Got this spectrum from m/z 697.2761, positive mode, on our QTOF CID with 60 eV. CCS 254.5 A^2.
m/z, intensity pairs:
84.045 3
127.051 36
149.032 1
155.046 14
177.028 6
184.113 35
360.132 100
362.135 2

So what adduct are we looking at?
[2M+Na]+
Anyone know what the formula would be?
C19H19N3O3
Peak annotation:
360.132 C19H19N3NaO3+; 184.113 C13H14N+; 127.051 C5H7N2O2+
Structural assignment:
CN(C(=O)CN1CCC(=O)NC1=O)c1ccccc1-c1ccccc1
